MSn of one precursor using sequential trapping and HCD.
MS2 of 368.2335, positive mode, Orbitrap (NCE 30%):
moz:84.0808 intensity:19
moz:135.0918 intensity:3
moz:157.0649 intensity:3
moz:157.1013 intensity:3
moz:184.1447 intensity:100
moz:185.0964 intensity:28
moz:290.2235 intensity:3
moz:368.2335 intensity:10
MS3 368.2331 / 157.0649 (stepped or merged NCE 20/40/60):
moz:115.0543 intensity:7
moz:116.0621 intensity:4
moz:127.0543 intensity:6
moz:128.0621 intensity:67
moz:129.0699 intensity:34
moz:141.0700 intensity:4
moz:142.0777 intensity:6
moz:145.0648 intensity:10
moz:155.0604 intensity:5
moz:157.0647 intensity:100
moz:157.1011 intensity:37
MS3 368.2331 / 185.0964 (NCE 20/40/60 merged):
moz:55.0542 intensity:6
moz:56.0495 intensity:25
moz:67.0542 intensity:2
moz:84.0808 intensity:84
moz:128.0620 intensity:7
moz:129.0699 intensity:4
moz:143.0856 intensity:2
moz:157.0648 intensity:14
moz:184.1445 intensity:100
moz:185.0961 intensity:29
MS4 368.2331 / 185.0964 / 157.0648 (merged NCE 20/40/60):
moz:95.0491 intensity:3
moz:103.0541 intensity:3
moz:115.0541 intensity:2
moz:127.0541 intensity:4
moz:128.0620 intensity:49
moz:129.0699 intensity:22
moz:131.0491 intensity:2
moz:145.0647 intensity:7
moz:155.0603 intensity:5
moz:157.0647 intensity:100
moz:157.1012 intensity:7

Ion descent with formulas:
C22H30N3O2+, minus C11H21N3O gives C11H9O+
C22H30N3O2+, minus C9H17N3O gives C13H13O+, minus C2H4 gives C11H9O+
- The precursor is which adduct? [M+H]+
- What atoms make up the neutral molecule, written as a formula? C22H29N3O2
- SMILES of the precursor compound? O=C(C1CC12CCCc1ccccc12)N1CCCC(N2CCNCC2=O)C1
